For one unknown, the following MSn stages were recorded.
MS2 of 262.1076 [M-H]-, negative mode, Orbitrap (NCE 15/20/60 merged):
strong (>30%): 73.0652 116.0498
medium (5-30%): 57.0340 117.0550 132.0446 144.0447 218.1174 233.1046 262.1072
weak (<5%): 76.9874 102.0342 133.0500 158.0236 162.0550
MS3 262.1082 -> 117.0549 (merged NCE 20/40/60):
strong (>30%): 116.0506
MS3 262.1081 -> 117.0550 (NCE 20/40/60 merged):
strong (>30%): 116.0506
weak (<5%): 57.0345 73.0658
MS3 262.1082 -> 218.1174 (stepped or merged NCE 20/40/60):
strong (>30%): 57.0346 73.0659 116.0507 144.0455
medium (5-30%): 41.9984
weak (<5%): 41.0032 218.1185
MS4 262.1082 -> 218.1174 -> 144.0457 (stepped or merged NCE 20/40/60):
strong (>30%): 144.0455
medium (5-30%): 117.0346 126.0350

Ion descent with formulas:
C14H16NO4- -(CO2)-> C13H16NO2- -(C4H10O)-> C9H6NO-
1. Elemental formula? C14H17NO4
2. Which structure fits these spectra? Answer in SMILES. CC(C)(C)OC(=O)N1Cc2ccccc2C1C(=O)O
